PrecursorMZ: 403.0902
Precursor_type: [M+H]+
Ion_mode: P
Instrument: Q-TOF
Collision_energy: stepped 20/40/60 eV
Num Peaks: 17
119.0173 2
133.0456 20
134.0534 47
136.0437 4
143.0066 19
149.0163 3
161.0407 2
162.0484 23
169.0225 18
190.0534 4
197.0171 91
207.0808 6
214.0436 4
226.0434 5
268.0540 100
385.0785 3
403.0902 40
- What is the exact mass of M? 402.0816
- Top-ranked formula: C17H20ClFN2O4S
- What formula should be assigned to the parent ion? C17H21ClFN2O4S+
- Assigned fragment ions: 268.0540 C13H12ClFNO2+, 134.0534 C9H7F+, 133.0456 C9H6F+
- 2D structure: O=C(CCNC(=O)C1CC1c1c(F)cccc1Cl)NC1CCS(=O)(=O)C1
- Name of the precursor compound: 3-{[2-(2-chloro-6-fluorophenyl)cyclopropyl]formamido}-N-(1,1-dioxo-1lambda6-thiolan-3-yl)propanamide
